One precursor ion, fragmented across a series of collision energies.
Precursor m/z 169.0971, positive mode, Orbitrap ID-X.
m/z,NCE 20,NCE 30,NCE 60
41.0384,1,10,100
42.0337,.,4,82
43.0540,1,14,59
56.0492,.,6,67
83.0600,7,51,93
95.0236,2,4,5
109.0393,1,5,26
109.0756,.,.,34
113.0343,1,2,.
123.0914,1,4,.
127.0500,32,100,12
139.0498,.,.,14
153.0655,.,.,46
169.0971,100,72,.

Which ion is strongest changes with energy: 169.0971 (C8H13N2O2+) at the low end, 41.0384 (C3H5+) at the high end.
Question: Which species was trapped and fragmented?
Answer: [M+H]+
Question: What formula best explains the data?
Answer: C8H12N2O2
Question: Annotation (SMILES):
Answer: CC(C)c1cc(C(=O)O)n(C)n1
